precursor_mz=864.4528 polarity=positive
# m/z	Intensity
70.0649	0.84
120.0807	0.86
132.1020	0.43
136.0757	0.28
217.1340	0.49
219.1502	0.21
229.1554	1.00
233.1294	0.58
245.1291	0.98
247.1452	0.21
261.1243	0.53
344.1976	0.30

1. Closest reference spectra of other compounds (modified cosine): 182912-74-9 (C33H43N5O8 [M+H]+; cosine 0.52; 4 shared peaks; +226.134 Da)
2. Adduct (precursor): [M+H]+
3. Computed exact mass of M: 863.4429
4. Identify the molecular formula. C44H61N7O11
5. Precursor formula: C44H62N7O11+
6. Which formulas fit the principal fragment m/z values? 245.1291 C14H17N2O2+; 229.1554 C11H21N2O3+; 120.0807 C8H10N+
7. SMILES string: c1(CC(NC(=O)C2CCCN2C(=O)C(N)Cc2ccc(O)cc2)C(=O)NC(C(=O)NC(CCC(=O)O)C(=O)N2CCCC2C(=O)NC(C(=O)O)C(C)CC)C(C)C)ccccc1
8. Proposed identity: H-Tyr-Pro-Phe-Val-Glu-Pro-Ile-OH
9. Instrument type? Orbitrap ID-X
10. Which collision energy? NCE 30%
